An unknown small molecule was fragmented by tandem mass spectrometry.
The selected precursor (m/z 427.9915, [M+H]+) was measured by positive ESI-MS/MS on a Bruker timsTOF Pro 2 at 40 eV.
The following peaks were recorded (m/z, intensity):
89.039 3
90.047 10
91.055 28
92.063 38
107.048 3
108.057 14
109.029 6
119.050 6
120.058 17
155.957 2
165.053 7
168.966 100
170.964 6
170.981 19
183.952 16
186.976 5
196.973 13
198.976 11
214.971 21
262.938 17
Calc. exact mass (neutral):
426.9838
Parent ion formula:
C15H15BrN3O5S+
Which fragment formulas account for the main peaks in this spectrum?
262.938 C8H8BrO3S+; 198.976 C8H8BrO+; 170.981 C7H8Br+; 168.966 C7H6Br+; 119.050 C8H7O+; 92.063 C7H8+; 91.055 C7H7+; 90.047 C7H6+
Assign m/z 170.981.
C7H8Br+
Assign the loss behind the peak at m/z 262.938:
C7H7N3O2
What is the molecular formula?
C15H14BrN3O5S
Compute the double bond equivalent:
10
Functional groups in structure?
methoxy, aniline nitrogen, sulfonamide, benzene ring, furan, aryl bromide
SMILES:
COc1cc(C)c(Br)cc1S(=O)(=O)Nc1nnc(-c2ccoc2C)o1
